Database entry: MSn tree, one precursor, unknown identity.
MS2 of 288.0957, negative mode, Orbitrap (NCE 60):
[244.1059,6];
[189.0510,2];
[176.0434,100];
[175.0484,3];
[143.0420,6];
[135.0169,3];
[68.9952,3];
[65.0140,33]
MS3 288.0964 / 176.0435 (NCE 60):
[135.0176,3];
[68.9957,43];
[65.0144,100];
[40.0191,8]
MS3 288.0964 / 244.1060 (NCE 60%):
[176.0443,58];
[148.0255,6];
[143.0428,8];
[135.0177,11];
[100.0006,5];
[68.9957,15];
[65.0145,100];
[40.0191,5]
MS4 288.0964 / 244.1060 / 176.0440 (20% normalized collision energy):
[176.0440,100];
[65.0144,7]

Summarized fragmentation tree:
C12H13F3N3O2-, minus C6H8O2 gives C6H5F3N3-
C12H13F3N3O2-, minus CO2 gives C11H13F3N3-, minus C5H8 gives C6H5F3N3-
1. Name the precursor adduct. [M-H]-
2. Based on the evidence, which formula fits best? C12H14F3N3O2
3. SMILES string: C1CCN(c2cc(C(F)(F)F)nc(C)n2)CC1C(=O)O
